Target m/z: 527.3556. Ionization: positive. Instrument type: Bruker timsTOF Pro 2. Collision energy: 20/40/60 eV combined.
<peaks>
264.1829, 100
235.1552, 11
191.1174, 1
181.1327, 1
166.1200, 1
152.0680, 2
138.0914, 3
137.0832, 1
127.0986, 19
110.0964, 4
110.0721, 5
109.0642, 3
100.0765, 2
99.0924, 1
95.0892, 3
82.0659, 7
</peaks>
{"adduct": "[2M+H]+", "formula": "C13H21N5O", "smiles": "C1CCC2(C1)CNC2C(=O)NCc1cn(CC)nn1"}
